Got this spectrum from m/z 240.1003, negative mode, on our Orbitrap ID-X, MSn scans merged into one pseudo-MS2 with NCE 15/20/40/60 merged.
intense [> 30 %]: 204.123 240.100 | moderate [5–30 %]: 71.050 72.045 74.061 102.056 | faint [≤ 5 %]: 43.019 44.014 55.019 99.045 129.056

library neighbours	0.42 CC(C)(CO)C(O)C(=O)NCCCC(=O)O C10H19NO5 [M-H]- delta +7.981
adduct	[M+Cl]-
formula	C9H19NO4
fragments	204.123 C9H18NO4-, 102.056 C4H8NO2-, 74.061 C3H8NO-, 72.045 C3H6NO-, 71.050 C4H7O-, 55.019 C3H3O-, 44.014 CH2NO-
neutral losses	ClH (hydrogen chloride) to 204.123
class	Lipids and lipid-like molecules > Fatty Acyls > Fatty amides
smiles	CC(C)(CO)C(O)C(=O)NCCCO
